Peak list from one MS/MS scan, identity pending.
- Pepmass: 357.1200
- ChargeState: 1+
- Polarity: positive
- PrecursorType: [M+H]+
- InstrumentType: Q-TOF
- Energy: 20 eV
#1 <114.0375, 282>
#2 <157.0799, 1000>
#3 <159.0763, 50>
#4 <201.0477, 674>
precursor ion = C15H19F2N4O2S+
formula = C15H18F2N4O2S
rdbe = 8
smiles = Cc1cnc(CCN(C)C(=O)Nc2cccc(OCC(F)F)n2)s1
